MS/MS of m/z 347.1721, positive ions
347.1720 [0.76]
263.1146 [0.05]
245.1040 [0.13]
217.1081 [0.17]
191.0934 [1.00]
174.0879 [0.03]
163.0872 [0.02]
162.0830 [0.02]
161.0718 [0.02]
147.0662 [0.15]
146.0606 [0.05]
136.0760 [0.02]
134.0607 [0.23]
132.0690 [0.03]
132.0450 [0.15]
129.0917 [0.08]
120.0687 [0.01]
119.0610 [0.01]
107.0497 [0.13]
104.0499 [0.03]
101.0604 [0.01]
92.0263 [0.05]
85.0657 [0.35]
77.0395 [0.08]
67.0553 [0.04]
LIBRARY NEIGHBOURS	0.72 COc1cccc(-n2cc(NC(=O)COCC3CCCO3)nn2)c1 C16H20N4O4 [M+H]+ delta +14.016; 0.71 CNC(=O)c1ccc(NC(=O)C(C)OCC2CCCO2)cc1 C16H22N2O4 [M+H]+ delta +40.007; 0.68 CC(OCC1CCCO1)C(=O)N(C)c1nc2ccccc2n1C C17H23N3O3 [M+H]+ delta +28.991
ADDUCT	[M+H]+
FORMULA	C17H22N4O4
FRAGMENTS	245.1040 C12H13N4O2+, 217.1081 C11H13N4O+, 191.0934 C9H11N4O+, 147.0662 C7H7N4+, 85.0657 C5H9O+
DIAGNOSTIC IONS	77.0395 = phenyl
SMILES	COc1cccc(-n2cc(NC(=O)C(C)OCC3CCCO3)nn2)c1
INSTRUMENT	Bruker timsTOF Pro 2
COLLISION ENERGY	20/40/60 eV combined
CCS	184.8
